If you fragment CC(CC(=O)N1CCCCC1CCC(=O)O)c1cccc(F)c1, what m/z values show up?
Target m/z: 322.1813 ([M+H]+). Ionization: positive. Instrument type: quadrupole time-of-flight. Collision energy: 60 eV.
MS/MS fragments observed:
BEGIN PEAKS
> m/z 77.0391 intensiteit 16 (C6H5+)
> m/z 79.0549 intensiteit 3
> m/z 81.0708 intensiteit 4 (C6H9+)
> m/z 84.0452 intensiteit 5 (C4H6NO+)
> m/z 95.0861 intensiteit 3 (C7H11+)
> m/z 96.0821 intensiteit 3 (C6H10N+)
> m/z 103.0549 intensiteit 49
> m/z 109.0459 intensiteit 10 (C7H6F+)
> m/z 122.0972 intensiteit 7
> m/z 123.0613 intensiteit 32 (C8H8F+)
> m/z 138.0921 intensiteit 6
> m/z 140.1082 intensiteit 100 (C8H14NO+)
END PEAKS
